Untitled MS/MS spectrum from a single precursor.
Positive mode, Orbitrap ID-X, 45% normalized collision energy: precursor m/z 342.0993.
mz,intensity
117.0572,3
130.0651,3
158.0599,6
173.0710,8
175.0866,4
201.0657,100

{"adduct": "[M+H]+", "precursor_ion": "C18H17ClN3O2+", "formula": "C18H16ClN3O2", "groups": "urea; benzene ring; pyridine; furan; aryl chloride", "smiles": "O=C(NCc1ccc(Cl)cc1)NCc1ccc(-c2ccoc2)nc1"}
